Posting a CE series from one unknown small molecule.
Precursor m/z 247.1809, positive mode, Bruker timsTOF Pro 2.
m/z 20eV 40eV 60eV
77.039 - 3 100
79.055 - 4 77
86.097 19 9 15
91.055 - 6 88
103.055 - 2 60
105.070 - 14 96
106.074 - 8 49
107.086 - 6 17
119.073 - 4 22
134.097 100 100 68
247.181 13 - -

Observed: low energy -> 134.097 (C9H12N+) base peak; high energy -> 77.039 (C6H5+) base peak.
ADDUCT: [M+H]+
FRAGMENTS: 134.097 C9H12N+; 119.073 C8H9N+; 107.086 C8H11+; 105.070 C8H9+; 103.055 C8H7+; 91.055 C7H7+; 86.097 C5H12N+; 77.039 C6H5+
FORMULA: C15H22N2O
SMILES: Cc1cc(C)cc(NCC(=O)N2CCCCC2)c1
